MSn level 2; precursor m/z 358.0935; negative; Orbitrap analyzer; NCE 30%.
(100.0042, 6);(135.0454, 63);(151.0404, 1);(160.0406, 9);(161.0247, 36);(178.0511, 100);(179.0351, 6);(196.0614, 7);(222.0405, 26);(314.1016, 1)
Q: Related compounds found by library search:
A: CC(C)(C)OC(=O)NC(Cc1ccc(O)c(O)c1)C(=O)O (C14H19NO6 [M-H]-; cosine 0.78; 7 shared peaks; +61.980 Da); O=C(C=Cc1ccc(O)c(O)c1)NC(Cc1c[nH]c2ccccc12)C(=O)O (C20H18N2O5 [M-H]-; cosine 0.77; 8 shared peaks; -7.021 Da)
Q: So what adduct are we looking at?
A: [M-H]-
Q: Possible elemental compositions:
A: C18H17NO7 (+0.8 ppm), C11H23ClFN5OS2 (-2.5 ppm), C13H26ClNO4S2 (+4.5 ppm), C16H22FNO3S2 (-4.8 ppm), C12H26NO5PS2 (+4.9 ppm); 46 CHNOPSFCl formulas within 5 ppm
Q: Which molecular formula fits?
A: C18H17NO7
